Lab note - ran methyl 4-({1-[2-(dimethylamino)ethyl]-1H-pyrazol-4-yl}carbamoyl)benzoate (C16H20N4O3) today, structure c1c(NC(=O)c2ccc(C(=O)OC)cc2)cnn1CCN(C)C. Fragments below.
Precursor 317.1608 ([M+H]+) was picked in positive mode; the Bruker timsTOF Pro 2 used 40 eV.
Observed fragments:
small peaks (0-5%) at m/z 135.0441 [C8H7O2+].
mid-size peaks (5-30%) at m/z 163.0399 [C9H7O3+] / 70.0667 [C4H8N+].
big peaks (30-100%) at m/z 72.0822 [C4H10N+].
Collision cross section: 188.8
